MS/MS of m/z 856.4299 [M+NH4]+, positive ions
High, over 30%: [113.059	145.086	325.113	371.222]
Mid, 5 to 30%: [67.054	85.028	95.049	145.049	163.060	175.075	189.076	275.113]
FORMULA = C42H62O17
PRECURSOR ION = C42H66NO17+
CLASS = Organooxygen compounds / Carbohydrates and carbohydrate conjugates
NP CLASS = Terpenoids > Steroids > Cardenolides
SMILES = COC1CC(OC2CCC3(C)C(CCC45OC46CC=C(C4=CC(=O)OC4)C6(C)CCC35)C2)OC(C)C1OC1OC(COC2OC(CO)C(O)C(O)C2O)C(O)C(O)C1O
NAME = Dehydroadynerigenin beta-neritrioside
REPORTED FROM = Nerium oleander
INSTRUMENT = Orbitrap ID-X, MSn scans merged into one pseudo-MS2
COLLISION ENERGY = merged NCE 15/20/40/60
